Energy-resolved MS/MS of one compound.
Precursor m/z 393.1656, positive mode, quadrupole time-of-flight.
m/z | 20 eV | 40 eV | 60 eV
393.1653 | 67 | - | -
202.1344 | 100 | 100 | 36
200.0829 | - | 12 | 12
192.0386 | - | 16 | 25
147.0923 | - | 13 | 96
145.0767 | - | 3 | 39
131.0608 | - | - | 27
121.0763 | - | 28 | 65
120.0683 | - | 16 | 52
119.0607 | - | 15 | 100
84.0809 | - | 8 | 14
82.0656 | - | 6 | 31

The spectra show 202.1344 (C12H16N3+) as the strongest signal at low energy, with 119.0607 (C7H7N2+) taking its place at high energy.
adduct	[M+H]+
fragments	202.1344 C12H16N3+, 200.0829 C11H10N3O+, 192.0386 C6H5F3N3O+, 131.0608 C8H7N2+, 119.0607 C7H7N2+, 84.0809 C5H10N+, 82.0656 C5H8N+
formula	C18H19F3N6O
smiles	O=C(Nc1cnn(CC(F)(F)F)c1)N1CCC(c2c[nH]c3ncccc23)CC1
name	4-{1H-pyrrolo[2,3-b]pyridin-3-yl}-N-[1-(2,2,2-trifluoroethyl)-1H-pyrazol-4-yl]piperidine-1-carboxamide
